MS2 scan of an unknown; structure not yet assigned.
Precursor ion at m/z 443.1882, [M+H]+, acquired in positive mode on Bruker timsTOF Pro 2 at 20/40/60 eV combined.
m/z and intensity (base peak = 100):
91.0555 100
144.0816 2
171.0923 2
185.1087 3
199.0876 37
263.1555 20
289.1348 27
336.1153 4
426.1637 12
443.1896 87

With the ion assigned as [M+H]+, the free molecule has mass 443.1882 - 1.0073 = 442.1809.
197 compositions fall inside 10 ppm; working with C26H23FN4O2 (+0.9 ppm; RDBE 17).
Fragment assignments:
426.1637 C26H21FN3O2+, loss of ammonia (H3N)
336.1153 C19H15FN3O2+, loss of C7H9N
Proposed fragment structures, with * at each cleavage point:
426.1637 *C(=O)c1cc(NC(=O)c2cn(Cc3ccccc3)nc2-c2ccc(C)c(C)c2)ccc1F
336.1153 *C(=O)c1cc(NC(=O)c2cn(*)nc2-c2ccc(C)c(C)c2)ccc1F
The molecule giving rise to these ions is Cc1ccc(-c2nn(Cc3ccccc3)cc2C(=O)Nc2ccc(F)c(C(N)=O)c2)cc1C (C26H23FN4O2).
Remember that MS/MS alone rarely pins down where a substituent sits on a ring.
